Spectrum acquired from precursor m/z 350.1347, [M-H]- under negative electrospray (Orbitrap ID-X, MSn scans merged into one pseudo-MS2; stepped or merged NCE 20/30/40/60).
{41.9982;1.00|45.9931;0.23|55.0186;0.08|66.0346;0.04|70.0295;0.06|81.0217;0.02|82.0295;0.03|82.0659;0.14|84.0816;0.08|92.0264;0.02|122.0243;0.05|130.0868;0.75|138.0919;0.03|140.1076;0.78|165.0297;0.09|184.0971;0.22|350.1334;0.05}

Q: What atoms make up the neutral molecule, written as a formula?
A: C16H21N3O6
Q: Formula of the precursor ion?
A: C16H20N3O6-
Q: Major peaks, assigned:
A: 140.1076 C8H14NO-; 130.0868 C6H12NO2-; 41.9982 CNO-
Q: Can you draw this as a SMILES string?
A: CC(C)CC(NC(=O)CCNC(=O)c1ccc([N+](=O)[O-])cc1)C(=O)O
